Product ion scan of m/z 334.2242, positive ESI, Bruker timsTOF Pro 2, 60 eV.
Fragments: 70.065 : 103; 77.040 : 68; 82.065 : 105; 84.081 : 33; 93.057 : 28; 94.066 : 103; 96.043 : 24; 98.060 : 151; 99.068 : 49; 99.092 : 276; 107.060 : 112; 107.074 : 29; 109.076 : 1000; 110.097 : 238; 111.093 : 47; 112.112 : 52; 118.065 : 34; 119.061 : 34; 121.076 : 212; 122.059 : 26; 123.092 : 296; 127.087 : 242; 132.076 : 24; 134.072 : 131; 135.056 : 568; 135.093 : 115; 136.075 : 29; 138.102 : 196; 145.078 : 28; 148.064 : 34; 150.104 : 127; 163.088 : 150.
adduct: [M+H]+
formula: C17H27N5O2
smiles: c1(C2CNCC2C(=O)N2CCCN(CC)C(=O)C2)cnn(C)c1C
